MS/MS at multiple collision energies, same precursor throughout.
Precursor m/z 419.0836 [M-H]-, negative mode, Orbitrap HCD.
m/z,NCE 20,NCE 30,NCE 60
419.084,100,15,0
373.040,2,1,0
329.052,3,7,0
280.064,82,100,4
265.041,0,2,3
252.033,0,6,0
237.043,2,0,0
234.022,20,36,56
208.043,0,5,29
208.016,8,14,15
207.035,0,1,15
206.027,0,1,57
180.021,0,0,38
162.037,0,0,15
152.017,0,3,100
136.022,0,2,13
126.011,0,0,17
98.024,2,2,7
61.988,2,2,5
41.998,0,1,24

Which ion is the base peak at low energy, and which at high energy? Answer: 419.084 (C20H20ClN2O4S-) and 152.017 (C7H6NOS-), respectively.
Annotate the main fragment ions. 280.064 C13H14NO4S-, 234.022 C11H8NO3S-, 208.043 C10H10NO2S-, 208.016 C10H7ClNO2-, 206.027 C10H8NO2S-, 180.021 C9H7ClNO-, 162.037 C9H8NS-, 152.017 C7H6NOS-
What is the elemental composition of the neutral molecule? C20H21ClN2O4S
Proposed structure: CCOC(=O)c1c(NC(=O)C2CC(=O)N(c3ccc(Cl)cc3)C2)sc(C)c1C
